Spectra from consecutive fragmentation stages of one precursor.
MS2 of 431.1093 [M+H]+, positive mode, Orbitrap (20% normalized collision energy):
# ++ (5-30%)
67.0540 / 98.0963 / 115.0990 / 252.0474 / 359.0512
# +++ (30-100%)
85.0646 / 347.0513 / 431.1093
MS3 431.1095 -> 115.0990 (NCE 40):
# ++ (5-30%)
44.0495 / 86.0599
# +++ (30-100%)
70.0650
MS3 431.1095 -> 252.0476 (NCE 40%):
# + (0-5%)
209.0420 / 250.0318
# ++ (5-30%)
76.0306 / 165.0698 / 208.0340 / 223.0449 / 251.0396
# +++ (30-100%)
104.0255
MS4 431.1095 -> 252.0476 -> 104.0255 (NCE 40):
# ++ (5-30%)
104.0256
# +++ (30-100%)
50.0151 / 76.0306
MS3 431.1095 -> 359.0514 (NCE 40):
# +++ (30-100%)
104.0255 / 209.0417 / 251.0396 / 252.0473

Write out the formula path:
C21H23N2O4S2+ -(C15H10NO3S2)-> C6H13NO+
C21H23N2O4S2+ -(C6H13NO3S)-> C15H10NOS+ -(C8H6NS)-> C7H4O+
C21H23N2O4S2+ -(C4H8O)-> C17H15N2O3S2+
What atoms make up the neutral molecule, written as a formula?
C21H22N2O4S2
Compound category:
Benzene and substituted derivatives / Benzenesulfonamides
Annotation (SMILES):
CN(CC1CCCO1)S(=O)(=O)c1ccc(C(=O)Nc2ccc3sccc3c2)cc1
